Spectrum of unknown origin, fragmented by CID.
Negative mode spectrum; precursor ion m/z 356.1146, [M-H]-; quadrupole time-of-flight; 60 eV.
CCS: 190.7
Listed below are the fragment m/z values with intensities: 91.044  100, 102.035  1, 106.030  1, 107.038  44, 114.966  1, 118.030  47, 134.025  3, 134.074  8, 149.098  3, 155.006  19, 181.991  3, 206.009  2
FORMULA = C17H21F2NO3S
SMILES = CC(C)=CC1C(C(=O)Nc2ccc(S(=O)(=O)C(F)F)cc2)C1(C)C
